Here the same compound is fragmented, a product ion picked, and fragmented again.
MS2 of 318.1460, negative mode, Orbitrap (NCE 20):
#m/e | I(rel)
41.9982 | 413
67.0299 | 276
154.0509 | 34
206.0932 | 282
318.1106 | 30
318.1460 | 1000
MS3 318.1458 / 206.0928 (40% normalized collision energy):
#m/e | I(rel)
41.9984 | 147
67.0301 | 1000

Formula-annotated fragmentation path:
C16H20N3O4-, minus C6H8O2 gives C10H12N3O2-
Q: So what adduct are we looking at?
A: [M-H]-
Q: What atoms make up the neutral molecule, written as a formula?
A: C16H21N3O4
Q: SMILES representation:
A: C1(NC(=O)c2ccc(COC)o2)CC(Cn2ccnc2)CC1O
